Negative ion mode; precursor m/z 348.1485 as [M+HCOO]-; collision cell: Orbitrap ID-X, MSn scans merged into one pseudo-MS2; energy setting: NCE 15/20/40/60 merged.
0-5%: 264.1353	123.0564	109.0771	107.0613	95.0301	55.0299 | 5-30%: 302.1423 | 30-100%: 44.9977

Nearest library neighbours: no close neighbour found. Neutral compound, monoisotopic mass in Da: 303.1495. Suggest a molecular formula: C15H18FN5O. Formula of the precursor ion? C16H19FN5O3-. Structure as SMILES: CC(NC(=O)C1CCNc2c1nnn2C)c1ccc(F)cc1.
